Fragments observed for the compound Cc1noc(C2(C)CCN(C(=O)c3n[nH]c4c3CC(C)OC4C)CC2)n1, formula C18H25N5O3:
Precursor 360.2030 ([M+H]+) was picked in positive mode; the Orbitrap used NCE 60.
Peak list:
over 30%: 135.0554 [C7H7N2O+] / 153.0660 [C7H9N2O2+] / 197.0923 / 67.0178 [C4H3O+]
5 to 30%: 182.1290 [C9H16N3O+] / 98.0964 [C6H12N+] / 109.0759 [C6H9N2+] / 95.0491 / 179.0821 [C9H11N2O2+]
up to 5%: 80.0494 [C5H6N+] / 96.0809 [C6H10N+] / 79.0543 [C6H7+] / 56.0494 [C3H6N+] / 105.0699
